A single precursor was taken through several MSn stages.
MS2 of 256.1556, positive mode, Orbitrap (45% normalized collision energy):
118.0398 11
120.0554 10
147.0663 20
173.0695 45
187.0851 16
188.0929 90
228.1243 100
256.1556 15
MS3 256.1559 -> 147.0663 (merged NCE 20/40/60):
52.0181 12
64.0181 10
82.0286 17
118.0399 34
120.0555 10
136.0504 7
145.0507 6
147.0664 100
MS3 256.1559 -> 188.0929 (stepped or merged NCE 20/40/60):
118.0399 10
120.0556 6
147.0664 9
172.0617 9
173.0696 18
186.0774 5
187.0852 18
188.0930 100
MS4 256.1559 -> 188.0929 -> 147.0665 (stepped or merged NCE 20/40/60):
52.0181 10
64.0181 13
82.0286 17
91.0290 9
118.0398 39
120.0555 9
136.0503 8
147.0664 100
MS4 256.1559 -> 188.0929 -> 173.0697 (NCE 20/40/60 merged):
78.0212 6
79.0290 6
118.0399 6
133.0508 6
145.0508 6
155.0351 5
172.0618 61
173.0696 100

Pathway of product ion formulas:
C14H18N5+ -(C5H8)-> C9H10N5+ -(C2H3N)-> C7H7N4+
C14H18N5+ -(C5H8)-> C9H10N5+ -(CH3)-> C8H7N5+
{"adduct": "[M+H]+", "formula": "C14H17N5", "smiles": "Cc1nn(C)c2nc(NCC3CCC3)c(C#N)cc12"}
